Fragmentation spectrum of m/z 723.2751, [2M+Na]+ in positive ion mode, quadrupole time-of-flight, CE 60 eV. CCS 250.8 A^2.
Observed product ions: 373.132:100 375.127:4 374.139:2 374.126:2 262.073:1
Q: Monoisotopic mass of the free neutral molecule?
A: 350.1413
Q: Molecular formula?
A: C16H22N4O3S
Q: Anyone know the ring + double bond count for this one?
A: 8
